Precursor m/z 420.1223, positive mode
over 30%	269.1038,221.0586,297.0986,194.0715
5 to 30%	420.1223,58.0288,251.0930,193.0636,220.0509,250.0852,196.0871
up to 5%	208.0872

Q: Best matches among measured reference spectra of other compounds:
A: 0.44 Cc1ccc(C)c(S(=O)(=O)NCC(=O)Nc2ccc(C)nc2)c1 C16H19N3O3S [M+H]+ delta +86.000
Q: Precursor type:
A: [M+H]+
Q: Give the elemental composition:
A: C22H18ClN5O2
Q: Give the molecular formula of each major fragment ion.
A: 251.0930 C14H11N4O+, 220.0509 C13H6N3O+, 196.0871 C12H10N3+, 194.0715 C12H8N3+, 58.0288 C2H4NO+
Q: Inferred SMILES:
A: CNC(=O)c1ccc(-c2cnc3cnc(C(=O)N(C)c4ccc(Cl)cc4)cn23)cc1
Q: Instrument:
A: Orbitrap ID-X
Q: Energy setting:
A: stepped or merged NCE 20/45/60
